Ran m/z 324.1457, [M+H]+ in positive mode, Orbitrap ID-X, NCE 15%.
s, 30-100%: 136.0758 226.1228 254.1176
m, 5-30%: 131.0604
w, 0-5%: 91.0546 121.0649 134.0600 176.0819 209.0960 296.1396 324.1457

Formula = C17H17N5O2
Smiles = O=C(NCCc1ccc(O)cc1)C(c1ccccc1)n1cnnn1
